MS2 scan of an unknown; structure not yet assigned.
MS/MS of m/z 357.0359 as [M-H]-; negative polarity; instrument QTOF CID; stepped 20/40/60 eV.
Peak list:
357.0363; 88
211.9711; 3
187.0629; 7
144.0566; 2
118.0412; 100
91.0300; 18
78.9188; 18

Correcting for [M-H]-, the parent compound comes out at 357.0359 + 1.0073 = 358.0432 Da.
Elemental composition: C16H15BrN4O, +0.7 ppm, RDBE 11.
Major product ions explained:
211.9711 C8H7BrNO-, loss of C8H7N3
187.0629 C9H7N4O-, loss of C7H7Br
118.0412 C6H4N3-, loss of C10H10BrNO
91.0300 C5H3N2-, loss of C11H11BrN2O
78.9188 Br-, loss of C16H14N4O; bromide
The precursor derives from 5-bromo-N-{2-[(5-cyanopyridin-2-yl)amino]ethyl}-2-methylbenzamide (C16H15BrN4O), SMILES Cc1ccc(Br)cc1C(=O)NCCNc1ccc(C#N)cn1.
